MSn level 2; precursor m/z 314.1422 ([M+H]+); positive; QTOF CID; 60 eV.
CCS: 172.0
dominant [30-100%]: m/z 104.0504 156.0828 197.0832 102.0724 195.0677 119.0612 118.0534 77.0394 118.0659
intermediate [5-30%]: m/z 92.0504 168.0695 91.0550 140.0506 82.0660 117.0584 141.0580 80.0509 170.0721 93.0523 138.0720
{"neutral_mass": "313.1339", "formula": "C16H16FN5O", "precursor_ion": "C16H17FN5O+", "fragments": "118.0659 C5H9FNO+; 104.0504 C4H7FNO+; 102.0724 C5H9FN+; 91.0550 C4H8FO+; 82.0660 C5H8N+", "rdbe": "11", "groups": "alcohol; benzene ring; pyrrolidine", "smiles": "OCC1CC(F)CN1c1ccc2nnc(-c3ccccc3)n2n1"}
